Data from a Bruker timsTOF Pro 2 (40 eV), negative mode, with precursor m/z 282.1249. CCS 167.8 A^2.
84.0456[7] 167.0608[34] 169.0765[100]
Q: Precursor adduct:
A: [M-H]-
Q: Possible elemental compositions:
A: C16H17N3O2 (+0.4 ppm), C9H14FN9O (+5.8 ppm), C15H22ClNO2 (-6.1 ppm), C11H23FNO4P (-9.5 ppm); 22 CHNOPSFCl formulas within 10 ppm
Q: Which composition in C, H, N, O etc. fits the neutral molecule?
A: C16H17N3O2
Q: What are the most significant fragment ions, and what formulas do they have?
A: 169.0765 C11H9N2-; 167.0608 C11H7N2-; 84.0456 C4H6NO-
Q: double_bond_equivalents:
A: 10
Q: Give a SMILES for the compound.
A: C1(O)CCN(C(=O)Nc2cccnc2-c2ccccc2)C1
